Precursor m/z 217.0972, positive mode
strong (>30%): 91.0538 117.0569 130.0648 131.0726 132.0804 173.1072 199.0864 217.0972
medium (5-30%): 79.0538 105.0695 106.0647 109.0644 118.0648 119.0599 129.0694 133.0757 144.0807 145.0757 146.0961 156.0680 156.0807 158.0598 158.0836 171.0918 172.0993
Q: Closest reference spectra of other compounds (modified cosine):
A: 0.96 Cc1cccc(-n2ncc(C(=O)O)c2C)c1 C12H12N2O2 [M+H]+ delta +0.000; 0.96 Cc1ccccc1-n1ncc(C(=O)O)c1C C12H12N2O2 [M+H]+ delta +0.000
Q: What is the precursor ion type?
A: [M+H]+
Q: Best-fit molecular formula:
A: C12H12N2O2
Q: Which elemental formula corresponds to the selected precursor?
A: C12H13N2O2+
Q: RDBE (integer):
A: 8
Q: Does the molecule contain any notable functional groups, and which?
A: carboxylic acid, benzene ring, pyrazole
Q: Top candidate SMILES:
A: Cc1ccc(-n2ncc(C(=O)O)c2C)cc1
Q: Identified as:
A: 5-methyl-1-(4-methylphenyl)-1H-pyrazole-4-carboxylic acid
Q: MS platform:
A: Orbitrap ID-X
Q: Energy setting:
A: 45% (normalized)
